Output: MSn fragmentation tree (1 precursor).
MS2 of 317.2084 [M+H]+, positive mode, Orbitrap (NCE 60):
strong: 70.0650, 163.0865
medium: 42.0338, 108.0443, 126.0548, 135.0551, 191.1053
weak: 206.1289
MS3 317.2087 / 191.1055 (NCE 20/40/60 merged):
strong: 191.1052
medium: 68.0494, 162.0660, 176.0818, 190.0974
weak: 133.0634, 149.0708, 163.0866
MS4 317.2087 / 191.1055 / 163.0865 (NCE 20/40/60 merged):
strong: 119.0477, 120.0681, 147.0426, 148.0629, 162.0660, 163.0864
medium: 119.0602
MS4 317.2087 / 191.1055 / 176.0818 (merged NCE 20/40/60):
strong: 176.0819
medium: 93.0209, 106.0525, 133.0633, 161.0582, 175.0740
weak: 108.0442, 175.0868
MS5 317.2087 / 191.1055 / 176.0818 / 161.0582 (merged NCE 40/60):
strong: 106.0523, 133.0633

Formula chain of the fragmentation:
C16H25N6O+, minus C6H12N3 gives C10H13N3O+, minus CH2N gives C9H11N2O+
C16H25N6O+, minus C6H12N3 gives C10H13N3O+, minus CH3 gives C9H10N3O+, minus CH3 gives C8H7N3O+
1. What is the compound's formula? C16H24N6O
2. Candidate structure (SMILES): CCn1c(C)nnc1CN1CCN(c2cncc(OC)c2)CC1
